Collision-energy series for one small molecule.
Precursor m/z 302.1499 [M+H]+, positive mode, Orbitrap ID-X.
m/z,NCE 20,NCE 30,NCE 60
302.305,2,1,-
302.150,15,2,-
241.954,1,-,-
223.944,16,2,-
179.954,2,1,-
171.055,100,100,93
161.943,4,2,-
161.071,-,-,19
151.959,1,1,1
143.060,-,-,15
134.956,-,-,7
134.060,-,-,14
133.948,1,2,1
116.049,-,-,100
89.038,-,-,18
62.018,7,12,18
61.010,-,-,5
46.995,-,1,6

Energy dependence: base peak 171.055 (C10H7N2O+) at low CE -> 116.049 (C8H6N+) at high CE.
1. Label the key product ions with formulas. 171.055 C10H7N2O+, 143.060 C9H7N2+, 134.060 C8H8NO+, 116.049 C8H6N+, 89.038 C7H5+
2. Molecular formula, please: C16H19N3O3
3. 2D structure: CC1COC(CO)CN1C(=O)c1ccc(-c2cn[nH]c2)cc1
